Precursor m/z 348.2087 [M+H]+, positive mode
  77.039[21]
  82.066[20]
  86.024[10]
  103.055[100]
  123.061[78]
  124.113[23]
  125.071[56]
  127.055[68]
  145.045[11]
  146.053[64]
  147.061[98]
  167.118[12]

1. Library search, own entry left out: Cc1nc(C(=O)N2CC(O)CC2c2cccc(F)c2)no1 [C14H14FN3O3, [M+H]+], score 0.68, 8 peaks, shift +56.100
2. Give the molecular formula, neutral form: C19H26FN3O2
3. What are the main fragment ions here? 147.061 C10H8F+, 146.053 C10H7F+, 127.055 C10H7+, 125.071 C6H9N2O+, 124.113 C8H14N+, 123.061 C8H8F+, 103.055 C8H7+, 77.039 C6H5+
4. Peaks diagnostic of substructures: 77.039 = phenyl
5. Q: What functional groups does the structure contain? alcohol; tertiary amine; urea; benzene ring; pyrrolidine; aryl fluoride
6. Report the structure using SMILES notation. C(=O)(NC1CC(C)N(C2CC2)C1)N1CC(O)CC1c1cccc(F)c1
7. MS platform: Bruker timsTOF Pro 2
8. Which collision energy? 60 eV
9. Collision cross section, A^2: 183.9
